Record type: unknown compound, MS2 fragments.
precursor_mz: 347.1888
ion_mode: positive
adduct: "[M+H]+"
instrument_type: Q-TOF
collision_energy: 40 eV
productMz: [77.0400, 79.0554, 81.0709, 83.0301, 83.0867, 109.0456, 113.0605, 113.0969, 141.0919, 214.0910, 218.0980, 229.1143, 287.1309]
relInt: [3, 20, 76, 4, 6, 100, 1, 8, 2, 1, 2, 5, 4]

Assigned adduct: [M+H]+. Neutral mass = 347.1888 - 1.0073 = 346.1815 Da.
formula_candidates=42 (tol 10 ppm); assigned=C18H23FN4O2; error=+2.9 ppm; rdbe=9
Subformula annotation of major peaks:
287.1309 C15H16FN4O+, loss of C3H8O
113.0969 C7H13O+, loss of C11H11FN4O
109.0456 C7H6F+, loss of C11H18N4O2; fluorobenzyl
83.0867 C6H11+, loss of C12H13FN4O2
81.0709 C6H9+, loss of C12H15FN4O2
Fragment-to-structure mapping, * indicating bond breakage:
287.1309 *C1(C(=O)Nc2nnn(Cc3ccccc3F)c2C)CCC1
113.0969 *C1(CCOC)CCC1
109.0456 *Cc1ccccc1F
83.0867 *CCC1(*)CCC1
The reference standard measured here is N-{1-[(2-fluorophenyl)methyl]-5-methyl-1H-1,2,3-triazol-4-yl}-1-(2-methoxyethyl)cyclobutane-1-carboxamide, C18H23FN4O2, COCCC1(C(=O)Nc2nnn(Cc3ccccc3F)c2C)CCC1.
